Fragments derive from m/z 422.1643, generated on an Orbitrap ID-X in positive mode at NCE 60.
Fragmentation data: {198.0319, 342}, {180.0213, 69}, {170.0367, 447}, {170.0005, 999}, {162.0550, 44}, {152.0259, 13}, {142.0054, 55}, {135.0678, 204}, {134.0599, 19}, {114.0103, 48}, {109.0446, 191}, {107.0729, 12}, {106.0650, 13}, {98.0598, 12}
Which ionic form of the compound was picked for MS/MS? [M+H]+. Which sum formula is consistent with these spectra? C21H25ClFN3O3. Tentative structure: c1cc(F)ccc1CN1CCOC(CNC(=O)c2cc(Cl)c(N)cc2OCC)C1. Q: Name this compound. Mosapride.
